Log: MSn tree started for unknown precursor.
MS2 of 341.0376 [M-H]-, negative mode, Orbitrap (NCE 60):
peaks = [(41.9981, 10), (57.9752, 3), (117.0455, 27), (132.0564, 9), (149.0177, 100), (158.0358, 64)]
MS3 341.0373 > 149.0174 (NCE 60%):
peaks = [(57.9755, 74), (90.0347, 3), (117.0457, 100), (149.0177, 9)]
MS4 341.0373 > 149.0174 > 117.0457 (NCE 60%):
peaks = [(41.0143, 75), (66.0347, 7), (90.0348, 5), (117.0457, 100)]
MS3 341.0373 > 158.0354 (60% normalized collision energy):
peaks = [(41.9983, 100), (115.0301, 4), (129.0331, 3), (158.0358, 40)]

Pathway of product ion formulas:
C12H13N4O4S2- -(C5H8N2O4S)-> C7H5N2S- -(S)-> C7H5N2-
Formula	C12H14N4O4S2
Class	Benzenoids > Benzene and substituted derivatives
Name	dimethyl 4,4-o-phenylene-bis (3-thiophanate)
Smiles	COC(=O)N=C(S)Nc1ccccc1NC(S)=NC(=O)OC
